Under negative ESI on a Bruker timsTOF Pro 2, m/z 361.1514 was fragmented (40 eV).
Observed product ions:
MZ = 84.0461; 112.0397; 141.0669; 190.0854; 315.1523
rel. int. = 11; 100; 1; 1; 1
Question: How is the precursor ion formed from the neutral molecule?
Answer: [M+HCOO]-
Question: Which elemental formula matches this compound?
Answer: C16H20N4O3
Question: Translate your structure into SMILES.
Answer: CNC(=O)C1CC(=O)N(C2CN(C(=O)c3cncc(C)c3)C2)C1
